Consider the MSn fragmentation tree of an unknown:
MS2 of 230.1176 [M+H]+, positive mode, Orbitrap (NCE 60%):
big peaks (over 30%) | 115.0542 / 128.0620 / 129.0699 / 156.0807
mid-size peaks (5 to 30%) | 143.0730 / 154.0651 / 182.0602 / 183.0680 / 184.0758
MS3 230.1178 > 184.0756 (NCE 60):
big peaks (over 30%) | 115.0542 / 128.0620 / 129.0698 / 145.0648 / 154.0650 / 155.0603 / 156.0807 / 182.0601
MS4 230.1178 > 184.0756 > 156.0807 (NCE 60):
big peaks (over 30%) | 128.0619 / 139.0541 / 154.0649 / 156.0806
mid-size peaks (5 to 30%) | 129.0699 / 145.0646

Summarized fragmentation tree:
C14H16NO2+ -(C2H6O)-> C12H10NO+ -(CO)-> C11H10N+
FORMULA	C14H15NO2
SMILES	CCn1cc(-c2ccccc2)c(C(=O)O)c1C
